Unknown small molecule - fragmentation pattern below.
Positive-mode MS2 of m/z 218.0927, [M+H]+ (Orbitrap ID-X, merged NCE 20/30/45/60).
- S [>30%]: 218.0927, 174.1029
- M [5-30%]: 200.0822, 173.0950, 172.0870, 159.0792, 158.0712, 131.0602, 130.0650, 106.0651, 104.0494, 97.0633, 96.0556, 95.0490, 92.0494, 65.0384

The [M+H]+ assignment implies a neutral mass of 218.0927 - 1.0073 = 217.0854 Da.
For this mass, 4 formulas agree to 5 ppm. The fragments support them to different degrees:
C11H11N3O2 +1.4 ppm, 100%
C6H14F3N3S -2.9 ppm, 0%
C8H12FN3O3 -3.9 ppm, 34%
Unlike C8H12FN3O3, C11H11N3O2 can explain m/z 172.0870, namely as C10H10N3+.
With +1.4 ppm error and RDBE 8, C11H11N3O2 fits the fragments better than the alternatives.
Peak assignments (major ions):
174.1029 C10H12N3+, loss of carbon dioxide (CO2)
173.0950 C10H11N3+, loss of CHO2
172.0870 C10H10N3+, loss of formic acid (or H2O + CO) (CH2O2)
96.0556 C4H6N3+, loss of C7H6O2
92.0494 C6H6N+, loss of C5H6N2O2
Structural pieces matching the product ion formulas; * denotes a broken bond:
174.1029 *c1ccc(Nc2ccn(C)n2)cc1
173.0950 *c1ccc(Nc2ccn(C)n2)cc1
172.0870 *c1ccc(Nc2ccn(C)n2)cc1
96.0556 *Nc1ccn(C)n1
The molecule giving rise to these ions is Cn1ccc(Nc2ccc(C(=O)O)cc2)n1 (C11H11N3O2).
